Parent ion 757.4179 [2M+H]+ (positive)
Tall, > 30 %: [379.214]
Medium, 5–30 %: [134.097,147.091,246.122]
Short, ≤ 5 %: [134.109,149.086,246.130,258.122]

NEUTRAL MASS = 378.2056
FORMULA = C22H26N4O2
SMILES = c1ccc(CC)c(N2CC(C(=O)N3CCN(c4ccccn4)CC3)CC2=O)c1
INSTRUMENT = Bruker timsTOF Pro 2
COLLISION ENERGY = stepped 20/40/60 eV
CCS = 273.7
